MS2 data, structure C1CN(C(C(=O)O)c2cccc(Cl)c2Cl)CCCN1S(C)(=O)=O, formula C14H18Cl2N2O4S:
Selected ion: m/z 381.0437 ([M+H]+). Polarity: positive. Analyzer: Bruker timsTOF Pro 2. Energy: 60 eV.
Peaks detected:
BEGIN PEAKS
75.023 = 6%
99.093 = 15%
101.107 = 8%
111.000 = 100%
139.006 = 13%
146.976 = 41%
158.977 = 71%
167.997 = 15%
174.971 = 28%
185.987 = 13%
200.003 = 16%
255.046 = 8%
END PEAKS
CCS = 176.6
